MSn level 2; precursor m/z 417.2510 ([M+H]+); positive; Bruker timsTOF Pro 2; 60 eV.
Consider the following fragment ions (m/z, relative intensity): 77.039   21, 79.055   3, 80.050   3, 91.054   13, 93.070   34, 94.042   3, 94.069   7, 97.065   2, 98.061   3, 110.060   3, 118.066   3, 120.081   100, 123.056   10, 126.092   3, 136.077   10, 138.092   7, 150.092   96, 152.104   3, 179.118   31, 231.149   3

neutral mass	416.2424
fragments	179.118 C10H15N2O+; 150.092 C9H12NO+; 120.081 C8H10N+
formula	C22H32N4O4
groups	methoxy, tertiary amine, pyridine, piperidine
smiles	COc1c(C)cnc(CN2CCC(OC)(c3nc(C4CCOCC4)no3)CC2)c1C
name	4-methoxy-2-({4-methoxy-4-[3-(oxan-4-yl)-1,2,4-oxadiazol-5-yl]piperidin-1-yl}methyl)-3,5-dimethylpyridine
